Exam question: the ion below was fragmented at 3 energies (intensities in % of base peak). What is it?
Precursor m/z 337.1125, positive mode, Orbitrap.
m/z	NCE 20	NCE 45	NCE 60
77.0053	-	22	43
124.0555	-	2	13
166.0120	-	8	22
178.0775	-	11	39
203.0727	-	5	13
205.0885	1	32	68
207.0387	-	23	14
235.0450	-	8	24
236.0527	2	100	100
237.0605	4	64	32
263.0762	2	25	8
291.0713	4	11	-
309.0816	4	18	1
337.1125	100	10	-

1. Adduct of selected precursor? [M+H]+
2. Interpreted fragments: 309.0816 C13H14FN4O2S+; 291.0713 C13H12FN4OS+; 263.0762 C12H12FN4S+; 237.0605 C10H10FN4S+; 235.0450 C10H8FN4S+; 205.0885 C10H10FN4+; 203.0727 C10H8FN4+; 124.0555 C7H7FN+
3. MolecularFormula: C15H17FN4O2S
4. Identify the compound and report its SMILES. CCOC(=O)C(C)Sc1nnc2n1CCN2c1ccc(F)cc1
